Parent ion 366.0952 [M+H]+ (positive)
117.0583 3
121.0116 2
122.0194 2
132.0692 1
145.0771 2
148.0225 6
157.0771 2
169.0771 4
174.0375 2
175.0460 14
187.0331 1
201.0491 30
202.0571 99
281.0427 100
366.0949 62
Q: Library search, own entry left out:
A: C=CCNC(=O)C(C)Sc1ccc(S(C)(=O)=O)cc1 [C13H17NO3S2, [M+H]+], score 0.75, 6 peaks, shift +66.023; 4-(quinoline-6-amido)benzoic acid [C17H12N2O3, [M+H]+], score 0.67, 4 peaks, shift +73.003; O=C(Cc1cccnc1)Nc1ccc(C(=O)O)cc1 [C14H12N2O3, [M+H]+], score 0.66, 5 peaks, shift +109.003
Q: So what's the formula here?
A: C16H19N3O3S2
Q: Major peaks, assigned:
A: 281.0427 C12H13N2O2S2+; 201.0491 C11H9N2S+; 175.0460 C10H9NS+; 148.0225 C8H6NS+
Q: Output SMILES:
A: CS(=O)(=O)Nc1ccc(-c2csc(CCN3CCCC3=O)n2)cc1
Q: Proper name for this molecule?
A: N-(4-{2-[2-(2-oxopyrrolidin-1-yl)ethyl]-1,3-thiazol-4-yl}phenyl)methanesulfonamide
Q: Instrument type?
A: Bruker timsTOF Pro 2
Q: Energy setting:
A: stepped 20/40/60 eV
Q: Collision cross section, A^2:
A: 190.6
